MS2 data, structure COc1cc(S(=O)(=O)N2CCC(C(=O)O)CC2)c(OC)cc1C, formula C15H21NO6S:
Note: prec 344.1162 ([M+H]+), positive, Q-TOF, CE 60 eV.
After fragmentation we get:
65.0386 (10), 77.0387 (36), 91.0543 (100), 105.0339 (11), 106.0415 (12), 108.0576 (12), 124.0524 (10), 139.0760 (21)
Collision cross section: 174.9
